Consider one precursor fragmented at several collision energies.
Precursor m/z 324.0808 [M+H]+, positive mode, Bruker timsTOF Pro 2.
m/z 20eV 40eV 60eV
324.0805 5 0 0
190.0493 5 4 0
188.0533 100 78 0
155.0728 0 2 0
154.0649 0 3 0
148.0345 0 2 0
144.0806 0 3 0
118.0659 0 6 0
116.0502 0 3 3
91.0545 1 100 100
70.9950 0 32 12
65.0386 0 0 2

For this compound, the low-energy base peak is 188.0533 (C11H10NS+) and the high-energy base peak is 91.0545 (C7H7+).
Question: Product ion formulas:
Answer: 188.0533 C11H10NS+; 91.0545 C7H7+
Question: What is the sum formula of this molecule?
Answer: C17H13N3O2S
Question: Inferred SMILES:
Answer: O=c1oc2cccnc2n1Cc1csc(Cc2ccccc2)n1
